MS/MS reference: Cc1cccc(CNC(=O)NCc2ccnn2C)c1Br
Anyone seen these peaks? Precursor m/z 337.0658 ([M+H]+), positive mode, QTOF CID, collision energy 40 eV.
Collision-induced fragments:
95.0614|100 <C5H7N2+>
138.0670|96 <C6H8N3O+>
182.9811|51 <C8H8Br+>
83.0615|13 <C4H7N2+>
104.0636|2 <C8H8+>
